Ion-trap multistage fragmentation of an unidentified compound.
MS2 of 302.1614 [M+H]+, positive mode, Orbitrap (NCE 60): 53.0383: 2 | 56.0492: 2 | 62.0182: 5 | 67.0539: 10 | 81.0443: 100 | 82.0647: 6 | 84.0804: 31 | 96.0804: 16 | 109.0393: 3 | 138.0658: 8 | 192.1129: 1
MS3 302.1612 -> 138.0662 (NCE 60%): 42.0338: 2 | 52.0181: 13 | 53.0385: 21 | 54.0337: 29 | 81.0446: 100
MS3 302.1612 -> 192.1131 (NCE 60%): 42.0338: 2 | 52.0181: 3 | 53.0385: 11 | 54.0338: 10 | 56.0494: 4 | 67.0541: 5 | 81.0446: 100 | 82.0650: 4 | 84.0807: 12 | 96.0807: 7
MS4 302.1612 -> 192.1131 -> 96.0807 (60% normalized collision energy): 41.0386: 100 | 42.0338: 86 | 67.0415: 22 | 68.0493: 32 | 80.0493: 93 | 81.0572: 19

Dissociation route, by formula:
C15H20N5O2+ -(C9H12N2O)-> C6H8N3O+
C15H20N5O2+ -(C5H6N2O)-> C10H14N3O+ -(C4H4N2O)-> C6H10N+
FORMULA: C15H19N5O2
SMILES: Cc1ccc(OC2CCCN(C(=O)Cn3cccn3)C2)nn1
